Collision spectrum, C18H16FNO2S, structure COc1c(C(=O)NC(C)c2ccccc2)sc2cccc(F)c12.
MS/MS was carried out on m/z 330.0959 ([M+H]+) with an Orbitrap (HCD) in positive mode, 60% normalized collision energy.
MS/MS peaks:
> 30 %	209.0067, 105.0696
5–30 %	211.9938, 103.0539, 79.0540
≤ 5 %	193.9833, 178.9960, 153.0165, 109.0446, 95.0489
